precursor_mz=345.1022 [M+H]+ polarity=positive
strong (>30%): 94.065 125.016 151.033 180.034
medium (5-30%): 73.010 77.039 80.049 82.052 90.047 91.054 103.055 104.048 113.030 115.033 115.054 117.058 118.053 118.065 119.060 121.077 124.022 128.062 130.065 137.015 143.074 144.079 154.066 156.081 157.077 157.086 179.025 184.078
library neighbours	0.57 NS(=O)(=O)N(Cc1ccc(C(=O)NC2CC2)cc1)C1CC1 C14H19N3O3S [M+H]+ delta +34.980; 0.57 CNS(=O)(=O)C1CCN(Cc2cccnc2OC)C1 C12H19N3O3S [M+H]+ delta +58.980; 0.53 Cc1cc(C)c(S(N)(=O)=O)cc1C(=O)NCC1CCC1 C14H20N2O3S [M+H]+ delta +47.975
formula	C16H16N4O3S
groups	aniline nitrogen; nitro; benzene ring; thiazole; pyrimidine
smiles	Cc1ccc([N+](=O)[O-])c(C)c1NCc1cc(=O)n2c(C)csc2n1
instrument	Bruker timsTOF Pro 2
collision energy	60 eV
ccs	180.8
